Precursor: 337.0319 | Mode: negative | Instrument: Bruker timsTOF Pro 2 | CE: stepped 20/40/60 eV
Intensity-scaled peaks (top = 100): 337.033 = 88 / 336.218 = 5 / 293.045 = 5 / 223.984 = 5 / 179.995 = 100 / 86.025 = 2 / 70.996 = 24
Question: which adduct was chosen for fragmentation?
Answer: [M-H]-
Question: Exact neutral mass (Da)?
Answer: 338.0395
Question: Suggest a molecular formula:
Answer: C14H14N2O4S2
Question: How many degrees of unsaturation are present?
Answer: 9
Question: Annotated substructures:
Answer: carboxylic acid; amide; morpholine; thiophene; thiazole
Question: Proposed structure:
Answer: Cc1nc(-c2cccs2)sc1C(=O)N1CCOC(C(=O)O)C1
